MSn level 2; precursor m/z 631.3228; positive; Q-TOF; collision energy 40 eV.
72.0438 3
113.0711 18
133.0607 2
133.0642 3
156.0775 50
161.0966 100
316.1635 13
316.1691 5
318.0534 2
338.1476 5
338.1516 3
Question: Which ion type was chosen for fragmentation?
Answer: [2M+H]+
Question: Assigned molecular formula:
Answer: C17H21N3O3
Question: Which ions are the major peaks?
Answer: 161.0966 C11H13O+, 156.0775 C6H10N3O2+, 113.0711 C5H9N2O+
Question: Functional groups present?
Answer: methoxy; urea; benzene ring
Question: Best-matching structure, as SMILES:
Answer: COc1cccc(C2(NC(=O)Nc3c(C)noc3C)CCC2)c1
